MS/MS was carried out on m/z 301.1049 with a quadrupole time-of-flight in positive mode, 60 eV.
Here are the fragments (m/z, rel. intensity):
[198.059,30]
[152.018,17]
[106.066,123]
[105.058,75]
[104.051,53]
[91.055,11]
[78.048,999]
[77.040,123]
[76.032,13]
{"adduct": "[M+H]+", "formula": "C13H20N2O2S2", "smiles": "CCS(=O)(=O)Nc1cccc(CN2CCSCC2)c1"}
